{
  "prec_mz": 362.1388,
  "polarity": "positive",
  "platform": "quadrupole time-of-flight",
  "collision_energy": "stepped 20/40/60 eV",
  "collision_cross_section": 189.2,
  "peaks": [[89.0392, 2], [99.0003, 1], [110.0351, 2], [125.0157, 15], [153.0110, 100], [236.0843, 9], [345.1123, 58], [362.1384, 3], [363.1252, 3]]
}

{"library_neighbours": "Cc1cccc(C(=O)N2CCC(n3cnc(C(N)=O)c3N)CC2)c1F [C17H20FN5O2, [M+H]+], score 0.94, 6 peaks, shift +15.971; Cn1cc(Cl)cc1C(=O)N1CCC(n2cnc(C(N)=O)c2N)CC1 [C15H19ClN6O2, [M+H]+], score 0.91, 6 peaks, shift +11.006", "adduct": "[M+H]+", "neutral_mass": "361.1306", "candidate_formulas": "C9H22Cl2FN9O (+1.9 ppm), C17H20ClN5O2 (+2.7 ppm), C18H23N3OS2 (+9.1 ppm); 85 CHNOPSFCl formulas within 10 ppm", "formula": "C17H20ClN5O2", "fragments": "345.1123 C17H18ClN4O2+, 236.0843 C13H15ClNO+, 153.0110 C8H6ClO+, 125.0157 C7H6Cl+", "neutral_losses": "H3N (ammonia) to 345.1123", "smiles": "Cc1ccc(C(=O)N2CCC(n3cnc(C(N)=O)c3N)CC2)c(Cl)c1", "name": "5-amino-1-[1-(2-chloro-4-methylbenzoyl)piperidin-4-yl]-1H-imidazole-4-carboxamide"}
